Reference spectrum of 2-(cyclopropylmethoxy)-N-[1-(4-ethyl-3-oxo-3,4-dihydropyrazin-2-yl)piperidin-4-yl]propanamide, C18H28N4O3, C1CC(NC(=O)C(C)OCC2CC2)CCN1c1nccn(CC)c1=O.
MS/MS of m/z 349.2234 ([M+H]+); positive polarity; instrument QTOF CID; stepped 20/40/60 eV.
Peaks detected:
m/z 97.0407: 3 <C4H5N2O+>
m/z 124.0514: 8 <C5H6N3O+>
m/z 125.0720: 2 <C6H9N2O+>
m/z 139.0747: 2 <C8H11O2+>
m/z 150.0671: 6 <C7H8N3O+>
m/z 152.0824: 40 <C7H10N3O+>
m/z 156.1026: 4 <C8H14NO2+>
m/z 176.0826: 5 <C9H10N3O+>
m/z 178.0980: 14 <C9H12N3O+>
m/z 204.1141: 11 <C11H14N3O+>
m/z 205.1207: 6
m/z 206.1293: 43 <C11H16N3O+>
m/z 295.1769: 54 <C14H23N4O3+>
m/z 349.2240: 100 <C18H29N4O3+>
CCS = 189.1
